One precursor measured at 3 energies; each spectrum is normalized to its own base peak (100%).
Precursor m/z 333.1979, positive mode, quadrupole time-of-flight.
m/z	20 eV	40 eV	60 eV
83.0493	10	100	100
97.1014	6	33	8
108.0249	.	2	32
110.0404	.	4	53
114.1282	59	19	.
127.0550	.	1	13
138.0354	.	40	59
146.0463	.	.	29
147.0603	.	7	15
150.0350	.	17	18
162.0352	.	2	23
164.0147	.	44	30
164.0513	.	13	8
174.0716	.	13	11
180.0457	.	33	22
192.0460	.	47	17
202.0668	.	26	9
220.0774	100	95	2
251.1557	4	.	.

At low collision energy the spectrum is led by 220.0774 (C12H11FNO2+); at high energy, 83.0493 (C5H7O+) takes over.
Q: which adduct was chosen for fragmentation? [M+H]+. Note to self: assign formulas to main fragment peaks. 220.0774 C12H11FNO2+; 202.0668 C12H9FNO+; 192.0460 C10H7FNO2+; 180.0457 C9H7FNO2+; 174.0716 C11H9FN+; 164.0513 C9H7FNO+; 164.0147 C8H3FNO2+; 162.0352 C9H5FNO+. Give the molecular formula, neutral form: C19H25FN2O2. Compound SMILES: CC1CC1C(=O)Nc1ccc(F)cc1C(=O)NC1CCCCCC1.
